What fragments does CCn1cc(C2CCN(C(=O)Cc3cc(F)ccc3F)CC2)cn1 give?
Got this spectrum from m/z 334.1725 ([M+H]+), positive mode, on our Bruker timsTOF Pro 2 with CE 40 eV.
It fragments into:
82.0657 -> 3 "C5H8N+"; 84.0813 -> 100 "C5H10N+"; 97.0765 -> 25 "C5H9N2+"; 109.0769 -> 2; 123.0920 -> 9 "C7H11N2+"; 127.0357 -> 100 "C7H5F2+"; 135.0922 -> 2 "C8H11N2+"; 137.1080 -> 3; 152.1192 -> 2; 163.1234 -> 2 "C10H15N2+"; 178.1337 -> 2 "C10H16N3+"; 180.1499 -> 52 "C10H18N3+"; 334.1734 -> 3 "C18H22F2N3O+"
CCS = 170.4
